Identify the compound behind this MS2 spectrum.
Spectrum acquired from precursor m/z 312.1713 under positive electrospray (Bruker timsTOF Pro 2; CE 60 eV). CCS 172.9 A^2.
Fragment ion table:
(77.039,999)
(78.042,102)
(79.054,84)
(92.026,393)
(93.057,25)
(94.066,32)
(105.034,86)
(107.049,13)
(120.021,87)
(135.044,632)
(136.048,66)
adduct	[M+H]+
formula	C18H21N3O2
groups	amide; methoxy; tertiary amine; benzene ring; pyridine; piperazine
smiles	COc1ccccc1C(=O)N1CCN(Cc2cccnc2)CC1
name	1-(2-methoxybenzoyl)-4-[(pyridin-3-yl)methyl]piperazine
